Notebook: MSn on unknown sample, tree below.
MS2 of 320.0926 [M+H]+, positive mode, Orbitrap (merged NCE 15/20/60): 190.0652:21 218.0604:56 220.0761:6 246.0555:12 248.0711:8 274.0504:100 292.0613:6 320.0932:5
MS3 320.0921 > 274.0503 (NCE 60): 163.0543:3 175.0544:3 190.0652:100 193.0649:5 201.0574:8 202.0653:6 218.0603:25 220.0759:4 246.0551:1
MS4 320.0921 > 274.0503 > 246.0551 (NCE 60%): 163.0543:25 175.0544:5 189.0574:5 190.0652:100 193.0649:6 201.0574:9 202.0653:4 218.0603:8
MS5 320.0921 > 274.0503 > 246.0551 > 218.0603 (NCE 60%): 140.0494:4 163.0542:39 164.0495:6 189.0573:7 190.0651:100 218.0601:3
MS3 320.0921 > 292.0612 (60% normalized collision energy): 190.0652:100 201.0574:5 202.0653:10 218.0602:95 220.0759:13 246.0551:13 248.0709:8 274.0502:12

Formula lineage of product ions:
C19H14NO4+ -(C2H6O)-> C17H8NO3+ -(CO)-> C16H8NO2+ -(CO)-> C15H8NO+
C19H14NO4+ -(C2H4)-> C17H10NO4+
formula: C19H13NO4
class: Benzenoids > Anthracenes
name: NQDI-1
smiles: CCOC(=O)c1c2c3c(cccc3[nH]c1=O)C(=O)c1ccccc1-2
